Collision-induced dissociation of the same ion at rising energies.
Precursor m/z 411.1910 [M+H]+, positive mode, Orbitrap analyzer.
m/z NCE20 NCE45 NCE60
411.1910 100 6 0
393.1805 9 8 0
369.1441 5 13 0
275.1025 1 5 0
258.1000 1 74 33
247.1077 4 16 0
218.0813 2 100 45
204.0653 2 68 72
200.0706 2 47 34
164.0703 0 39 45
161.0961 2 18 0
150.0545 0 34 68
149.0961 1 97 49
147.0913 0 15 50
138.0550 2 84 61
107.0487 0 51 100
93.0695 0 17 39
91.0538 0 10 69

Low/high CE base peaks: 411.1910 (C23H27N2O5+) / 107.0487 (C7H7O+).
Determine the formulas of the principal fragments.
369.1441 C20H21N2O5+; 258.1000 C14H14N2O3+; 247.1077 C13H15N2O3+; 218.0813 C12H12NO3+; 204.0653 C11H10NO3+; 200.0706 C12H10NO2+; 164.0703 C9H10NO2+; 161.0961 C11H13O+
Neutral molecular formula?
C23H26N2O5
Best-matching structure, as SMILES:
CC(C)c1ccc(OCC(=O)NCC2CC(=O)N(c3ccc4c(c3)OCO4)C2)cc1
